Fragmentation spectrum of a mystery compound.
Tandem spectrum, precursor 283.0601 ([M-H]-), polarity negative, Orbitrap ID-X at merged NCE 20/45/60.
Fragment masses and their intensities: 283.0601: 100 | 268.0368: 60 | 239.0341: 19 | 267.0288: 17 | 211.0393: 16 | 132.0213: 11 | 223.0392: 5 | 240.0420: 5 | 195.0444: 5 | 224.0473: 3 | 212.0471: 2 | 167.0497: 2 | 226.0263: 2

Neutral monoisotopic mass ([M-H]-): 283.0601 + 1.0073 = 284.0674 Da
Exam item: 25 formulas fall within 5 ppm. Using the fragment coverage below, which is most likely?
C14H14F2O2S -3.1 ppm, 97%
C8H13F5O5 -3.3 ppm, 89%
C16H12O5 -3.9 ppm, 100%
C7H14FN4O5P -4.3 ppm, 100%
C8H14ClFN4O4 -4.9 ppm, 97%
Equal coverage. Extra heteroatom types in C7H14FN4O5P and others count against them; C16H12O5 stands (-3.9 ppm, RDBE 11).
Identify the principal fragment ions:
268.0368 C15H8O5-, loss of a methyl radical (CH3)
267.0288 C15H7O5-, loss of CH4
239.0341 C14H7O4-, loss of C2H4O
223.0392 C14H7O3-, loss of C2H4O2
132.0213 C8H4O2-, loss of C8H7O3
NP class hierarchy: Shikimates and Phenylpropanoids / Isoflavonoids
Which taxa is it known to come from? Trifolium pratense, Trifolium repens, Cicer arietinum, Virola surinamensis and others
The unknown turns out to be biochanin A; its formula is C16H12O5 and its SMILES is COc1ccc(-c2coc3cc(O)cc(O)c3c2=O)cc1.
